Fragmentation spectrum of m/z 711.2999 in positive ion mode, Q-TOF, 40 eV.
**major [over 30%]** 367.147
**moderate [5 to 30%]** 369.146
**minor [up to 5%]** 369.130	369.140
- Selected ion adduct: [2M+Na]+
- Which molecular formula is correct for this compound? C19H24N2O2S
- Total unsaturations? 9
